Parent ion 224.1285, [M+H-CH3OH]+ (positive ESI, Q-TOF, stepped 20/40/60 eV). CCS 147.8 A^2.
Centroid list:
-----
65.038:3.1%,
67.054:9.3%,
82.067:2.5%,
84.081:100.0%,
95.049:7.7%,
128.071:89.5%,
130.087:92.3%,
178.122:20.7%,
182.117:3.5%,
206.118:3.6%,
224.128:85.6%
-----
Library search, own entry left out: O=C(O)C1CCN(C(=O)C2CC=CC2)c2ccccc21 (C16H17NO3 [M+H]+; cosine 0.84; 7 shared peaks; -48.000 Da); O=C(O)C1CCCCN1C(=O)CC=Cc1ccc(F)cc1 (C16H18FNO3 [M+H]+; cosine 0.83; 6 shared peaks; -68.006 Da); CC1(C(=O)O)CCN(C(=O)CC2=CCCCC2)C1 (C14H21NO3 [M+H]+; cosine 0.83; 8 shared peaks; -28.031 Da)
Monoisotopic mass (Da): 255.1471
Empirical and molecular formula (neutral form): C13H21NO4
Annotation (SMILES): COC1(CC(=O)N2CCCCC2C(=O)O)CCC1
